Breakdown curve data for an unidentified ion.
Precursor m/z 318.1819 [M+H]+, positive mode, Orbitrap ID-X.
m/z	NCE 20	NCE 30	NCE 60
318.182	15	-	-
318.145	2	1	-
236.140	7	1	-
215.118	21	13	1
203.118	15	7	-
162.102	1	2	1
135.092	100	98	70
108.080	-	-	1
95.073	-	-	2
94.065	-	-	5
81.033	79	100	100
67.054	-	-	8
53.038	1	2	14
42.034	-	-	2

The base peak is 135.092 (C8H11N2+) when the collision energy is low and 81.033 (C5H5O+) when it is high.
- Deduce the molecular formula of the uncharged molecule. C17H23N3O3
- Report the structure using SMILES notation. CCOCC(=O)N(Cc1ccco1)Cc1nn(C)c2c1CCC2
